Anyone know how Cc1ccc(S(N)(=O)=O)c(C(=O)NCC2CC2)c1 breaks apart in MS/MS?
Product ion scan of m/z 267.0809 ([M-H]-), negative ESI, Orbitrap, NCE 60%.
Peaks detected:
61.9701  307 NOS-
63.9619  78 O2S-
78.9729  49 HNO2S-
79.9806  1000 H2NO2S-
